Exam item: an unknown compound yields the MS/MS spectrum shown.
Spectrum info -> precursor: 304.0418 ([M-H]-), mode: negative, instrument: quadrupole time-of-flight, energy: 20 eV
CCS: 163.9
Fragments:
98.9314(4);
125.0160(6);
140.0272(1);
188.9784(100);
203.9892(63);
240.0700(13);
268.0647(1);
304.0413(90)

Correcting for [M-H]-, the parent compound comes out at 304.0418 + 1.0073 = 305.0491 Da.
Taking C12H16ClNO4S from the 64 candidates at 10 ppm (+0.7 ppm error, RDBE 5).
Going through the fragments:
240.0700 C11H14NO3S-, loss of CHClO
203.9892 C7H7ClNO2S-, loss of C5H8O2
188.9784 C7H6ClO2S-, loss of C5H9NO2
125.0160 C7H6Cl-, loss of C5H9NO4S
Substructure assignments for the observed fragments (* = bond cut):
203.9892 *NS(=O)(=O)c1cc(C)ccc1Cl
188.9784 *S(=O)(=O)c1cc(C)ccc1Cl
125.0160 *c1cc(C)ccc1Cl
Assigned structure Cc1ccc(Cl)c(S(=O)(=O)NC(C(=O)O)C(C)C)c1; molecular formula C12H16ClNO4S.
